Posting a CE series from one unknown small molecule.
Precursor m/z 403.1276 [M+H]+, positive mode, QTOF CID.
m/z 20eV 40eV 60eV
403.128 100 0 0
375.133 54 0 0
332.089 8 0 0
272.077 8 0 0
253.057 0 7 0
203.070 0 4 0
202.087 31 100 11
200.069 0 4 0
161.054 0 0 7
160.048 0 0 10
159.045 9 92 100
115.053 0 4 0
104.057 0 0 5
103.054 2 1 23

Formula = C21H17F3N2O3
Smiles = c12ccc(C)cc1cc(C(=O)N1CCNC(=O)C1c1ccc(C(F)(F)F)cc1)o2
Name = 4-(5-methyl-1-benzofuran-2-carbonyl)-3-[4-(trifluoromethyl)phenyl]piperazin-2-one
